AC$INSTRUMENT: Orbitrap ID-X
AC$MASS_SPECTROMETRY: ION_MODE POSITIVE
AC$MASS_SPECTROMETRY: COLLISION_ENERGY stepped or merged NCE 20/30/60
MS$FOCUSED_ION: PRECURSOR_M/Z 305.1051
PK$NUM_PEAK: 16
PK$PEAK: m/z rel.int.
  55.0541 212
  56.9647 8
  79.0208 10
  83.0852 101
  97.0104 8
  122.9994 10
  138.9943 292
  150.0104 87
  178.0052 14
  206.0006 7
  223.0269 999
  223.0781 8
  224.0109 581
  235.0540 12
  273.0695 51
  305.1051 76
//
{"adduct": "[M+H]+", "formula": "C16H17ClN2O2", "groups": "amide; benzene ring; aryl chloride", "smiles": "C(=O)(NC1CCCCC1)c1cc(-c2ccccc2Cl)on1"}
